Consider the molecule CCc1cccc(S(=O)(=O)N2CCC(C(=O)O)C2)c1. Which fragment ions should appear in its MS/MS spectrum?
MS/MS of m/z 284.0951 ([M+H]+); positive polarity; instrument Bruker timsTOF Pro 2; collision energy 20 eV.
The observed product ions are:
BIG PEAKS at m/z 105.0708; 169.0329; 238.0904; 266.0855.
MID-SIZE PEAKS at m/z 186.1289; 284.0961.
SMALL PEAKS at m/z 123.0813.
Collision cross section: 160.8
